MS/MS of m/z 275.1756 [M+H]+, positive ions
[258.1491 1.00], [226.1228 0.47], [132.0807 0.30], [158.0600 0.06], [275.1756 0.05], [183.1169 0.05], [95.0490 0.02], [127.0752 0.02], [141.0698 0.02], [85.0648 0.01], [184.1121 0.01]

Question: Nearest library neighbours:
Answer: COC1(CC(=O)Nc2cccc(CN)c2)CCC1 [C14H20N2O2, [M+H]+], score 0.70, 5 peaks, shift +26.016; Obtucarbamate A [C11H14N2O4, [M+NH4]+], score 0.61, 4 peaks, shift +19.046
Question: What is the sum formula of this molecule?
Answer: C16H22N2O2
Question: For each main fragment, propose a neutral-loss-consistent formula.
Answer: 258.1491 C16H20NO2+, 226.1228 C15H16NO+, 158.0600 C10H8NO+, 132.0807 C9H10N+
Question: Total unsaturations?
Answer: 7
Question: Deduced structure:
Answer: COC1(CC(=O)NC2Cc3ccccc3C2N)CCC1
Question: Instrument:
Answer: Orbitrap ID-X
Question: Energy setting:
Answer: NCE 15
